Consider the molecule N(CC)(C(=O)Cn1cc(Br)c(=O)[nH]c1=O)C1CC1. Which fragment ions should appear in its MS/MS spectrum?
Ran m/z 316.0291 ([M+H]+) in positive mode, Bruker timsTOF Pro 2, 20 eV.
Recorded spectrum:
Intense (> 30 %): [86.0966 [C5H12N+] 202.9452 [C5H4BrN2O2+]]
Moderate (5–30 %): [230.9405 [C6H4BrN2O3+]]
Faint (≤ 5 %): [159.9384]
Ion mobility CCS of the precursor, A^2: 160.6
